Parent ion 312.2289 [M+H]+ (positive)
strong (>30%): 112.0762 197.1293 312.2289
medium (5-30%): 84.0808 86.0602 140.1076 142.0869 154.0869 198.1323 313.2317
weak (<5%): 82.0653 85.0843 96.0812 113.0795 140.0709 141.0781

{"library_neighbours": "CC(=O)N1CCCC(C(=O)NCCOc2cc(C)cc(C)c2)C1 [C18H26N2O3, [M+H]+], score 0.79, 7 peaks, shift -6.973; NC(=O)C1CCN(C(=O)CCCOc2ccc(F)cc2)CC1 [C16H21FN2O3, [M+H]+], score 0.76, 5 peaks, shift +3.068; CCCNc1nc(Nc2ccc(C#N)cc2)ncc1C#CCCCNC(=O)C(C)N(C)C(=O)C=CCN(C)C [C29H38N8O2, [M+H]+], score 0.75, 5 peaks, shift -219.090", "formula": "C16H29N3O3", "smiles": "CC1CN(CC2CCCN2C(=O)C2CNCCO2)CC(C)O1", "name": "2,6-dimethyl-4-{[1-(morpholine-2-carbonyl)pyrrolidin-2-yl]methyl}morpholine", "instrument": "Bruker timsTOF Pro 2", "collision_energy": "stepped 20/40/60 eV", "ccs": "177.0"}
